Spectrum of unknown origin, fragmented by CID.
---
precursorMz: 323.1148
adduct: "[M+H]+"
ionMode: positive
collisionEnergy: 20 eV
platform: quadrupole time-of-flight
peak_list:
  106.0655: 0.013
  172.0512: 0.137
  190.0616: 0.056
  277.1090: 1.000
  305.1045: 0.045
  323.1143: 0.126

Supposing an [M+H]+ ion, M works out to 323.1148 - 1.0073 = 322.1075 Da.
With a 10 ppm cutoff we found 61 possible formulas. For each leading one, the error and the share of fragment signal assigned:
C14H15FN4O4 -0.7 ppm, 100%
C15H19N2O4P -2.2 ppm, 100%
C16H19ClN2O3 -2.8 ppm, 100%
C17H14N4O3 +2.9 ppm, 100%
Tie-break: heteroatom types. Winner C17H14N4O3 (+2.9 ppm, RDBE 13); runner-up C14H15FN4O4 needs more element kinds.
Explaining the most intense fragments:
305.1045 C17H13N4O2+, loss of water (H2O)
277.1090 C16H13N4O+, loss of formic acid (or H2O + CO) (CH2O2)
172.0512 C9H6N3O+, loss of C8H9NO2
Output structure O=C(O)Cc1cccc(NC(=O)c2ncn(-c3ccccc3)n2)c1, formula C17H14N4O3.
